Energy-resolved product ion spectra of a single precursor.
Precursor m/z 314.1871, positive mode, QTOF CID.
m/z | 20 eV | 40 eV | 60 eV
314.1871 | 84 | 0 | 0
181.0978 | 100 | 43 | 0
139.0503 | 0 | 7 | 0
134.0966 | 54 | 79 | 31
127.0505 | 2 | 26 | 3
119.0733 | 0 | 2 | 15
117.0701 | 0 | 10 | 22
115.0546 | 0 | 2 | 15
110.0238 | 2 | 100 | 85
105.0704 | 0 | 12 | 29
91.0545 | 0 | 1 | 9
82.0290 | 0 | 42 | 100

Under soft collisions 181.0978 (C9H13N2O2+) leads; under hard collisions 82.0290 (C4H4NO+) leads.
ADDUCT: [M+H]+
FRAGMENTS: 181.0978 C9H13N2O2+; 134.0966 C9H12N+; 127.0505 C5H7N2O2+; 119.0733 C8H9N+; 117.0701 C9H9+; 115.0546 C9H7+; 110.0238 C5H4NO2+; 105.0704 C8H9+
FORMULA: C18H23N3O2
SMILES: Cc1cc(C(=O)NCC(C)(C)N2CCc3ccccc3C2)on1
